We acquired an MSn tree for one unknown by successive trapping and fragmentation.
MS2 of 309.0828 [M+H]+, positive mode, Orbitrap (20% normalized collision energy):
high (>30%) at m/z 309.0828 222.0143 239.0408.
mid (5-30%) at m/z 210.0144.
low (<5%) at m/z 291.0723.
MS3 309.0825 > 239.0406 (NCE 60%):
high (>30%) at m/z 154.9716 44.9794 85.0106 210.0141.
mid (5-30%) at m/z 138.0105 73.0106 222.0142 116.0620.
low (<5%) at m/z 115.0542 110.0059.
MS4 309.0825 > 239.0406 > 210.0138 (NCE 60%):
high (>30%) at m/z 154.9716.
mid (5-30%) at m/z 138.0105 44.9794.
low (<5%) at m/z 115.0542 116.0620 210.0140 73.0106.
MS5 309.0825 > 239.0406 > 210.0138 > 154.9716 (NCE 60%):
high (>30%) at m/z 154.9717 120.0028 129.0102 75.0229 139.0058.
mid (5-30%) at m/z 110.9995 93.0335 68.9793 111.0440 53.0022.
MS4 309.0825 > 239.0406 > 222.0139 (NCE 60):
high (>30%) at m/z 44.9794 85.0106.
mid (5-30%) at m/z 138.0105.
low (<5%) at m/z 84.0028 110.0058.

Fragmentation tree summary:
C15H18ClN2OS+ -(C4H6O)-> C11H12ClN2S+ -(CH3N)-> C10H9ClNS+ -(C3H5N)-> C7H4ClS+
C15H18ClN2OS+ -(C4H6O)-> C11H12ClN2S+ -(H3N)-> C11H9ClNS+
1. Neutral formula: C15H17ClN2OS
2. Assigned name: Azoramide
3. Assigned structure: N(CCc1csc(-c2ccc(Cl)cc2)n1)C(=O)CCC
